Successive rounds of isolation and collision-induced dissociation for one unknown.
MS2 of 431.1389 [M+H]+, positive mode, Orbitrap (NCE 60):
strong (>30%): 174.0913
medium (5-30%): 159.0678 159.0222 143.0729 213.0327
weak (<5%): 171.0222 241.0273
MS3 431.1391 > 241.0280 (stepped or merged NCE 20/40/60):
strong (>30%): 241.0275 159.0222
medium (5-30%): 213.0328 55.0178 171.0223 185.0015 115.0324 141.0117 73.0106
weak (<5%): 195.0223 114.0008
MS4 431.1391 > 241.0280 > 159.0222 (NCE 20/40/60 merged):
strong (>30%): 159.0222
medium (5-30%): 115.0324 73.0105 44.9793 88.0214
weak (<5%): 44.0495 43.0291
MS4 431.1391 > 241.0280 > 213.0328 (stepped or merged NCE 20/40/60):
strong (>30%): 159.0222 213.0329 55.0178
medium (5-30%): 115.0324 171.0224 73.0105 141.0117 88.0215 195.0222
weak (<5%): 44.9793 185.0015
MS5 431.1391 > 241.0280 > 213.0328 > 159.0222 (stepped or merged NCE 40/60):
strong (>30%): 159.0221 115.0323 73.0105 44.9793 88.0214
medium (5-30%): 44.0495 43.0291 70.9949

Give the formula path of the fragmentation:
C20H23N4O5S+ -(C11H14N2O)-> C9H9N2O4S+ -(CO)-> C8H9N2O3S+ -(C3H2O)-> C5H7N2O2S+
{"formula": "C20H22N4O5S", "smiles": "N(CCc1c[nH]c2ccc(OC)cc12)C(=O)c1sc(NC(=O)CCC(=O)O)nc1C", "name": "EiM08-26631"}
